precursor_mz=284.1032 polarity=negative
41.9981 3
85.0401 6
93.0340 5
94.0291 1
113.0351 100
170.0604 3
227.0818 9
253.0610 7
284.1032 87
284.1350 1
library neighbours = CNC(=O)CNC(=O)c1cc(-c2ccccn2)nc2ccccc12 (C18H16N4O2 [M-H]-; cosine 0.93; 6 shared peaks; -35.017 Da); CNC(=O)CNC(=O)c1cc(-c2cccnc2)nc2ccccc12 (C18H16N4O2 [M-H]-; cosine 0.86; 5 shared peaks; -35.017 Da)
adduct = [M-H]-
neutral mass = 285.1113
candidate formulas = C10H16ClN7O (0.0 ppm), C15H15N3O3 (-3.0 ppm), C15H18ClF2N (+3.1 ppm); 13 CHNOPSFCl formulas within 5 ppm
formula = C15H15N3O3
neutral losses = CH5N (methylamine) to 253.0610
diagnostic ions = 41.9981 = cyanate
groups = amide, benzene ring, pyridine
smiles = CNC(=O)CNC(=O)c1ccnc(Oc2ccccc2)c1
instrument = Orbitrap ID-X
collision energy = NCE 20%
